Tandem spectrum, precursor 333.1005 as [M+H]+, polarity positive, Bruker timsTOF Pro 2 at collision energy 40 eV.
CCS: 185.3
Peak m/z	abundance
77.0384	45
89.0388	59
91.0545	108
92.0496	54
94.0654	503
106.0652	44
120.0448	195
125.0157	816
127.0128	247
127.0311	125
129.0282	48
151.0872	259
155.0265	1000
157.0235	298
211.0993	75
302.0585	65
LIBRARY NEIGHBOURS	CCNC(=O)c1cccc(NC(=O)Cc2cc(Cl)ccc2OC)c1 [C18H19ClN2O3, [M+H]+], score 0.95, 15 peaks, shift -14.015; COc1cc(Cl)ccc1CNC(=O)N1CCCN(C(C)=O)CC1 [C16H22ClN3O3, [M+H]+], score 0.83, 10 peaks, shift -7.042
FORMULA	C17H17ClN2O3
RDBE	10
SMILES	CNC(=O)c1cccc(NC(=O)Cc2cc(Cl)ccc2OC)c1
NAME	3-[2-(5-chloro-2-methoxyphenyl)acetamido]-N-methylbenzamide
